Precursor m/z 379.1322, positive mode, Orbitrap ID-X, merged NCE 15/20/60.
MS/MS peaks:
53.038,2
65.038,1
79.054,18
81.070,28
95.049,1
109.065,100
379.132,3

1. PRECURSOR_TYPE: [M+H]+
2. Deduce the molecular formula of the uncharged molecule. C18H22N2O5S
3. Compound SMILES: O=S(=O)(c1ccc(C(=O)O)cc1)N1CCN(C(=O)C2=C(C)CCC2)CC1
